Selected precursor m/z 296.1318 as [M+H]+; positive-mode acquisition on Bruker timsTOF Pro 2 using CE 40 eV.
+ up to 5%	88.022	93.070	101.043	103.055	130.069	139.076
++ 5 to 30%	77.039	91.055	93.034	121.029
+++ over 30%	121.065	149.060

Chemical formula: C15H21NO3S. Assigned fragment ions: 149.060 C9H9O2+, 121.065 C8H9O+, 121.029 C7H5O2+, 91.055 C7H7+, 77.039 C6H5+. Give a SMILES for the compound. CCOc1cccc(C(=O)N2CCC(C)S(=O)CC2)c1.
